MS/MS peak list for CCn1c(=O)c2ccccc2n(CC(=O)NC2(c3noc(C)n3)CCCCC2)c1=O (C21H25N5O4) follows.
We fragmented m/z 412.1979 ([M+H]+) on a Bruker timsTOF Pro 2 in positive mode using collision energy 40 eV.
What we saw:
123.0923 <6> = C7H11N2+ / 132.0451 <100> = C8H6NO+ / 203.0820 <25> = C11H11N2O2+ / 231.0769 <4> = C12H11N2O3+
Ion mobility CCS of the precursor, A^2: 194.5
